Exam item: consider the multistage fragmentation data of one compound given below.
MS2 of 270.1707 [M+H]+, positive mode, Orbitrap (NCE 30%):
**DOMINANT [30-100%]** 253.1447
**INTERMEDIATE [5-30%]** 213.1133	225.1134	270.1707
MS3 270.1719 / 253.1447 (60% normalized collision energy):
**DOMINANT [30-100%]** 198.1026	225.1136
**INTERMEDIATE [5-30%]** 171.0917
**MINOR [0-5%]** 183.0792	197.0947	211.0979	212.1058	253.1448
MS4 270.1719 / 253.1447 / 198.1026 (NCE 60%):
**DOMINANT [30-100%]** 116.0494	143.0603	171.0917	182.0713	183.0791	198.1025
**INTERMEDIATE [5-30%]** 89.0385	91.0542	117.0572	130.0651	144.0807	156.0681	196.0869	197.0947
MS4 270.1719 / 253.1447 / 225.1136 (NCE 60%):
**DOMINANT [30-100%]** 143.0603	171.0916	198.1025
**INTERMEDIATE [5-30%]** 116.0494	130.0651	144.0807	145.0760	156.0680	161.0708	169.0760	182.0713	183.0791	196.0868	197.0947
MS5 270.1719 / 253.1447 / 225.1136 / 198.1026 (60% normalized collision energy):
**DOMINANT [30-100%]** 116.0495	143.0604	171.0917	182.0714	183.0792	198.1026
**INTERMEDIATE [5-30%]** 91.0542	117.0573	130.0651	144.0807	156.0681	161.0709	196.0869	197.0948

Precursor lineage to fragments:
C15H20N5+, minus H3N gives C15H17N4+, minus C3H5N gives C12H12N3+
C15H20N5+, minus H3N gives C15H17N4+, minus C2H4 gives C13H13N4+, minus CHN gives C12H12N3+
Question: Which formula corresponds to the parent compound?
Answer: C15H19N5
Question: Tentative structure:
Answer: Cc1ccc2nc(NCCCN)c3ncc(C)n3c2c1
